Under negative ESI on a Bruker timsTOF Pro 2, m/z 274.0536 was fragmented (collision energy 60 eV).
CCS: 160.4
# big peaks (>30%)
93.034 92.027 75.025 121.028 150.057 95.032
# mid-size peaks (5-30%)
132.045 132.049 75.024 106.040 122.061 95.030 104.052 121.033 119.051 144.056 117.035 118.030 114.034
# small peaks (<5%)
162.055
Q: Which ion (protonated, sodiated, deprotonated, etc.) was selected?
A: [M-H]-
Q: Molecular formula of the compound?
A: C11H11F2NO5
Q: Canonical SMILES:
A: O=C(NC(CO)C(=O)O)c1cccc(OC(F)F)c1
